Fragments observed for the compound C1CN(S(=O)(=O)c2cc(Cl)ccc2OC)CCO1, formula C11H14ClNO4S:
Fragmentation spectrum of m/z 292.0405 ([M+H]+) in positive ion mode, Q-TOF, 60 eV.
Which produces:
{74.015, 20} (C6H2+)
{75.023, 65} (C6H3+)
{77.039, 33} (C6H5+)
{78.046, 6} (C6H6+)
{84.984, 5}
{86.060, 17} (C4H8NO+)
{94.041, 8}
{97.992, 15}
{111.000, 100} (C6H4Cl+)
{125.987, 33}
CCS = 155.8
